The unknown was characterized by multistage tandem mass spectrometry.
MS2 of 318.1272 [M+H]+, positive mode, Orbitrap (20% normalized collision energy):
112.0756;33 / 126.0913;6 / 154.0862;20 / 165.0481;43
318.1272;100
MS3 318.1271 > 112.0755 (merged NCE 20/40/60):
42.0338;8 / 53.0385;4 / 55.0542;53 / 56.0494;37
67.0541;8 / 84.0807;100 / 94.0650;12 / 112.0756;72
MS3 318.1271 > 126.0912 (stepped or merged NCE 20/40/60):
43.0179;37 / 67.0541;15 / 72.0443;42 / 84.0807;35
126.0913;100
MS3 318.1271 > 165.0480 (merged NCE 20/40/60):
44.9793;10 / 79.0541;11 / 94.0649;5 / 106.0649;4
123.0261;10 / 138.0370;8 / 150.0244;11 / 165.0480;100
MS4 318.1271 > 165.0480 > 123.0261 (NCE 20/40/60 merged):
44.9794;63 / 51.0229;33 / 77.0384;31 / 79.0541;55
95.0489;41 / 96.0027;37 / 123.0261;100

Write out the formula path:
C16H20N3O2S+ -(C10H10N2OS)-> C6H10NO+
C16H20N3O2S+ -(C9H8N2OS)-> C7H12NO+
C16H20N3O2S+ -(C8H11NO2)-> C8H9N2S+ -(CH2N2)-> C7H7S+
Question: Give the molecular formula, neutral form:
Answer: C16H19N3O2S
Question: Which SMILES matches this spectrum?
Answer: CC(=O)N1CCC(C(=O)Nc2nc3c(C)cccc3s2)CC1
